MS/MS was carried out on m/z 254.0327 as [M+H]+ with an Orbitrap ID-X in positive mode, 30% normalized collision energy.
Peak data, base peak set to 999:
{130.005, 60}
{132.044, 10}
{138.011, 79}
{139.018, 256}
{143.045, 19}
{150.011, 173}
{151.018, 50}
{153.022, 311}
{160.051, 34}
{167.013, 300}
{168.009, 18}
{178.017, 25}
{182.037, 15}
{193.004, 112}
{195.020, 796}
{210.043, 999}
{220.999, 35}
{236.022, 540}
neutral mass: 253.0254
precursor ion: C10H9ClN3O3+
fragments: 236.022 C10H7ClN3O2+, 220.999 C9H4ClN3O2+, 210.043 C9H9ClN3O+, 193.004 C8H4ClN3O+, 160.051 C8H6N3O+
neutral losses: H2O (water) to 236.022, CO2 (carbon dioxide) to 210.043
formula: C10H8ClN3O3
rdbe: 8
groups: carboxylic acid; methoxy; pyridine; pyrazole; aryl chloride
smiles: COc1cc(C(=O)O)n(-c2ncccc2Cl)n1
